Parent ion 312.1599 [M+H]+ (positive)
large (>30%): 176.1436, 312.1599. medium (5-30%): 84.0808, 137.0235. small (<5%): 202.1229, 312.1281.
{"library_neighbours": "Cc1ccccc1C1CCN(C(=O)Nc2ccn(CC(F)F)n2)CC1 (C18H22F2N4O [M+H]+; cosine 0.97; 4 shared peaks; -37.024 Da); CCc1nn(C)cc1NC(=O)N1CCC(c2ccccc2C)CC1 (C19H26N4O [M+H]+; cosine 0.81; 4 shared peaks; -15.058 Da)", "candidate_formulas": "C10H23FN5O3P (+1.2 ppm), C19H21NO3 (+1.5 ppm), C13H27Cl2N3O (-1.6 ppm), C16H22FNO4 (-2.1 ppm); 14 CHNOPSFCl formulas within 5 ppm", "formula": "C19H21NO3", "smiles": "O=C(c1ccc(O)cc1O)N1CCCCC1Cc1ccccc1", "instrument": "Orbitrap ID-X", "collision_energy": "20% (normalized)"}
